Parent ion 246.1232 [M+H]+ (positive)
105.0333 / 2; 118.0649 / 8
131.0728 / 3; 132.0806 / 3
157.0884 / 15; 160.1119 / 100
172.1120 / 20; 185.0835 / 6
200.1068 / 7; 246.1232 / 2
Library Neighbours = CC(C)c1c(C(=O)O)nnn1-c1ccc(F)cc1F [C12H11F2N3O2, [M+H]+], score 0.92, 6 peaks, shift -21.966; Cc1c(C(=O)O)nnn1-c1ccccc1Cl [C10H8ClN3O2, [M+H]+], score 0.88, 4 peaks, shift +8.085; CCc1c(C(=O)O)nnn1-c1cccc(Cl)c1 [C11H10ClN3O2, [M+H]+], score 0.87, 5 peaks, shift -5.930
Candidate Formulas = C10H19ClF3N (+0.5 ppm), C13H15N3O2 (-2.1 ppm), C5H17ClFN7O (-3.2 ppm), C8H15F4N3O (+3.3 ppm); 5 CHNOPSFCl formulas within 5 ppm
Formula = C13H15N3O2
Smiles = Cc1ccc(-n2nnc(C(=O)O)c2C(C)C)cc1
Instrument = Orbitrap ID-X
Collision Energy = NCE 30%
